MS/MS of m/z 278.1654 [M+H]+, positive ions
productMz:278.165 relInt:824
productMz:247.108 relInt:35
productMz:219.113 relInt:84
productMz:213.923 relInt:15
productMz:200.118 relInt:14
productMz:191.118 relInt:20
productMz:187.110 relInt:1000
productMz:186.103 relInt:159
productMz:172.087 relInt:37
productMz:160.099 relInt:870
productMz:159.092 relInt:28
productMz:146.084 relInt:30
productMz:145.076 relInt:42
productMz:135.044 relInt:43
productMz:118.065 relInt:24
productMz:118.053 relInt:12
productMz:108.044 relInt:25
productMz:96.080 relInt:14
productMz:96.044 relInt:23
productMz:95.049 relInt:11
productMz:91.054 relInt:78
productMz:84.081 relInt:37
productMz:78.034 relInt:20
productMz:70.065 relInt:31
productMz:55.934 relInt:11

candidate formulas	C18H19N3 (+0.8 ppm), C10H20F5N3 (+1.4 ppm), C8H17F2N9 (+2.3 ppm); 5 CHNOPSFCl formulas within 5 ppm
formula	C18H19N3
fragments	187.110 C11H13N3+; 186.103 C11H12N3+; 172.087 C10H10N3+; 91.054 C7H7+
groups	aniline nitrogen, benzene ring, imidazole
smiles	Cc1nc(-c2cccc(NCc3ccccc3)c2)[nH]c1C
instrument	Orbitrap ID-X
collision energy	NCE 20/45/60 merged
